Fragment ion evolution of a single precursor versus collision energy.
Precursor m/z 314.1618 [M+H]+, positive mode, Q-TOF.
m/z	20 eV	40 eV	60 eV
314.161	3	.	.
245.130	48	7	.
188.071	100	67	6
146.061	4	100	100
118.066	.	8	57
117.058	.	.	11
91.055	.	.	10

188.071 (C11H10NO2+) is most intense at low collision energy but is overtaken by 146.061 (C9H8NO+) at high collision energy.
Fragments: 245.130 C14H17N2O2+; 188.071 C11H10NO2+; 146.061 C9H8NO+; 118.066 C8H8N+; 117.058 C8H7N+
Formula: C16H19N5O2
Smiles: CC(=O)N1CCc2cc(C(=O)NCCCn3cncn3)ccc21
